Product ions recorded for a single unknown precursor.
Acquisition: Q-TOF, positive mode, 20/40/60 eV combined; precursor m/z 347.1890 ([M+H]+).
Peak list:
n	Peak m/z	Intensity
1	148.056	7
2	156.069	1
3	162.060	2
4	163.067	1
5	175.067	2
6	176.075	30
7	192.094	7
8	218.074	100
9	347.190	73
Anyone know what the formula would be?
C18H23FN4O2
What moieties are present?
alcohol; urea; benzene ring; imidazole; aryl fluoride
Propose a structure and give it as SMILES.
O=C(NCc1ccc(-n2ccnc2)c(F)c1)NC1CCC(CO)CC1
